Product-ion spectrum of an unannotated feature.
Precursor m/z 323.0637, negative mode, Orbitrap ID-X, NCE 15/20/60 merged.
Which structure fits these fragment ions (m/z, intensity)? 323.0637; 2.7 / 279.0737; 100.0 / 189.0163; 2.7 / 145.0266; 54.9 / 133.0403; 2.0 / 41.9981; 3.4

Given [M-H]-, one obtains M = 323.0637 + 1.0073 = 324.0710 Da.
Entry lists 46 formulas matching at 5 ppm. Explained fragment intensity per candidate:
C9H12F3N6O2P -0.5 ppm, 100%
C13H8N8O3 -3.0 ppm, 100%
C15H11F3N2O3 -3.7 ppm, 100%
Spectrum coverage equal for C15H11F3N2O3 and C13H8N8O3. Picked C15H11F3N2O3, -3.7 ppm, RDBE 10.
Going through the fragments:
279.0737 C14H10F3N2O-, loss of carbon dioxide (CO2)
145.0266 C7H4F3-, loss of C8H6N2O3
41.9981 CNO-, loss of C14H10F3NO2; cyanate
Each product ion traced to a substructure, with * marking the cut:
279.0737 *c1cc(C(F)(F)F)ccc1C(=O)Nc1cccc(C)n1
145.0266 *c1ccc(C(F)(F)F)cc1*
Note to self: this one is O=C(Nc1cccc(C)n1)c1ccc(C(F)(F)F)cc1C(=O)O, C15H11F3N2O3.
State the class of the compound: Benzenoids > Benzene and substituted derivatives > Trifluoromethylbenzenes
